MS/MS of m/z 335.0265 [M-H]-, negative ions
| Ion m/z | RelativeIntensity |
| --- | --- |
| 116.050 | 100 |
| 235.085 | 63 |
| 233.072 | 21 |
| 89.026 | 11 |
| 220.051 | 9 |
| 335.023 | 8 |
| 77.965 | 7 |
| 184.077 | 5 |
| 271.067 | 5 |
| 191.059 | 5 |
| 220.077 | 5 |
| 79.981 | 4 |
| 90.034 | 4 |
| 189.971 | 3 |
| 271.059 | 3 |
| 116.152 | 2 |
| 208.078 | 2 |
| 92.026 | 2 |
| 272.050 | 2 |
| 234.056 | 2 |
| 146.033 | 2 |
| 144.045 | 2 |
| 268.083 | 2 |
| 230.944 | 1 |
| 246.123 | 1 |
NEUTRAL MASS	336.0335
CANDIDATE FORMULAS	C15H13ClN2O3S (+0.7 ppm), C12H8N4O8 (-1.3 ppm), C8H19Cl2N4O2PS (-1.7 ppm), C9H14ClN6O2PS (+3.8 ppm), C7H9ClF4N6O3 (-6.9 ppm); 118 CHNOPSFCl formulas within 10 ppm
FORMULA	C15H13ClN2O3S
FRAGMENTS	220.077 C15H10NO-, 116.050 C8H6N-, 77.965 NO2S-
SMILES	NS(=O)(=O)c1ccc(C(=O)N2Cc3ccccc3C2)c(Cl)c1
INSTRUMENT	Bruker timsTOF Pro 2
COLLISION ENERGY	40 eV
CCS	191.9
